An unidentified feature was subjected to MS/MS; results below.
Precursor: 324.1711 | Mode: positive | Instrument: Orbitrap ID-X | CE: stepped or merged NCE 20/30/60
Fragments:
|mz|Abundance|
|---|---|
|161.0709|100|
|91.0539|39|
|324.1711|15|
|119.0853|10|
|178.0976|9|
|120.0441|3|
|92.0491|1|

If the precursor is [M+H]+, then M = 324.1711 - 1.0073 = 323.1638 Da.
formula_candidates=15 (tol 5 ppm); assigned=C19H21N3O2; error=+1.4 ppm; rdbe=11
Key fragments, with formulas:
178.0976 C9H12N3O+, loss of C10H10O
161.0709 C9H9N2O+, loss of C10H13NO
119.0853 C9H11+, loss of C10H11N3O2
91.0539 C7H7+, loss of C12H15N3O2; benzyl/tropylium
Spectrum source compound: CCC(C(=O)NCc1cc(-c2ccco2)n(C)n1)c1ccccc1, C19H21N3O2.
